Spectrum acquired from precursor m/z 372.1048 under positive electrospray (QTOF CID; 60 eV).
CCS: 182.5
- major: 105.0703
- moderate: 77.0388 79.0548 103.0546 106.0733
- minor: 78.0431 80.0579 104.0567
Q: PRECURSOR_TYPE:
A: [M+Na]+
Q: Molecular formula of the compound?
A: C18H20FNO3S
Q: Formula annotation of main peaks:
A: 105.0703 C8H9+; 103.0546 C8H7+; 79.0548 C6H7+; 77.0388 C6H5+
Q: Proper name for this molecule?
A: N-[(2-fluorophenyl)methyl]-N-methyl-2-[(2-methylphenyl)methanesulfonyl]acetamide
Q: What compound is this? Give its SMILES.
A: Cc1ccccc1CS(=O)(=O)CC(=O)N(C)Cc1ccccc1F
